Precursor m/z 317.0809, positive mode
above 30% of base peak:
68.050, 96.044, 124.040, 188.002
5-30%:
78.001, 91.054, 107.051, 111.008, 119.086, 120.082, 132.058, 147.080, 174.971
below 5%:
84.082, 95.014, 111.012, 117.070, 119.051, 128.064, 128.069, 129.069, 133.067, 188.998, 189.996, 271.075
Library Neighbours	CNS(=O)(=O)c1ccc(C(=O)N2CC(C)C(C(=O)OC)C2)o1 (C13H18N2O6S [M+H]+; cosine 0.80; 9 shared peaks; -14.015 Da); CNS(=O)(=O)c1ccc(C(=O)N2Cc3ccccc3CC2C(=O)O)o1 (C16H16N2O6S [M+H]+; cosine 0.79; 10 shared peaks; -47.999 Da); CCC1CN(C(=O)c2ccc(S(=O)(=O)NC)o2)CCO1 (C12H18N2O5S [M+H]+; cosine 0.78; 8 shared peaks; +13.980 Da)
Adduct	[M+H]+
Candidate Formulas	C20H12O4 (+0.2 ppm), C12H16N2O6S (+2.3 ppm), C15H15F3O2S (-2.7 ppm), C15H12F4O3 (+4.3 ppm), C12H14ClF5N2 (-9.3 ppm); 75 CHNOPSFCl formulas within 10 ppm
Formula	C12H16N2O6S
Rdbe	6
Smiles	CNS(=O)(=O)c1ccc(C(=O)N2CCC(C)(C(=O)O)C2)o1
Instrument	Bruker timsTOF Pro 2
Collision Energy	40 eV
Ccs	172.4
